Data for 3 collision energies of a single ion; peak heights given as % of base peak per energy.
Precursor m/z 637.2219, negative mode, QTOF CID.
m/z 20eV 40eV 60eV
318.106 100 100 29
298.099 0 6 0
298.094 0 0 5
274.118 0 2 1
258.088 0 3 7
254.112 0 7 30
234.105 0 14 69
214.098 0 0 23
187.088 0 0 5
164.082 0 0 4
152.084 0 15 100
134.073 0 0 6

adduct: [2M-H]-
formula: C13H16F3N3O3
smiles: C(=O)(c1cc(C(C)C)[nH]n1)N1CC(C(=O)O)C(C(F)(F)F)C1
